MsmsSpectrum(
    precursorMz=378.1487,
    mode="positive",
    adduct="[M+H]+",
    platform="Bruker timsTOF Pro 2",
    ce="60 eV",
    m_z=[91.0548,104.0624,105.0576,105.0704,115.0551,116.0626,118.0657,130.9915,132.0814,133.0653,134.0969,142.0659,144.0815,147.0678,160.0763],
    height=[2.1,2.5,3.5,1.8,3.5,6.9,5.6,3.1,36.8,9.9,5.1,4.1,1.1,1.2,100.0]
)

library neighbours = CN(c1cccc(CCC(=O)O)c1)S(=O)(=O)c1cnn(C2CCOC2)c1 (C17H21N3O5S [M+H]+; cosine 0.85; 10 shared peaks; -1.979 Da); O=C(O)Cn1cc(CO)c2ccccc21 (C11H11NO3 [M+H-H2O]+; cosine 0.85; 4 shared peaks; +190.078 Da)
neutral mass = 377.1409
formula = C18H23N3O4S
precursor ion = C18H24N3O4S+
fragments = 160.0763 C10H10NO+; 133.0653 C9H9O+; 132.0814 C9H10N+
groups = carboxylic acid, aniline nitrogen, sulfonamide, benzene ring, pyrazole
smiles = c1ccc(CCC(=O)O)cc1N(C)S(=O)(=O)c1cnn(C2CCCC2)c1
